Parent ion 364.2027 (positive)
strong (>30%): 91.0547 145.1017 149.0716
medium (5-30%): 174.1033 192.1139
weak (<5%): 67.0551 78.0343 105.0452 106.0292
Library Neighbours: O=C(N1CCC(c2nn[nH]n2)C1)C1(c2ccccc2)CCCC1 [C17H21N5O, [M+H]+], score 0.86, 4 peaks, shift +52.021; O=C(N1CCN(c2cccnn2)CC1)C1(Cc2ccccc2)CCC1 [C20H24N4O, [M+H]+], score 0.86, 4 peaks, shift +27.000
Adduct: [M+H]+
Formula: C22H25N3O2
Rdbe: 12
Smiles: O=C(c1ccccn1)N1CCN(C(=O)C2(c3ccccc3)CCCC2)CC1
Instrument: Bruker timsTOF Pro 2
Collision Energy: 40 eV
Ccs: 182.3
